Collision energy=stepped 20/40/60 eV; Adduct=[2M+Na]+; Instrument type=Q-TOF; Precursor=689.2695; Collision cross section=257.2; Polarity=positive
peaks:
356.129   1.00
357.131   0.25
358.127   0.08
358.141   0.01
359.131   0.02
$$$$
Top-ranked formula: C18H23NO3S. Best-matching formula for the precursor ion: C36H46N2NaO6S2+. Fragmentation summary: 356.129 C18H23NNaO3S+.
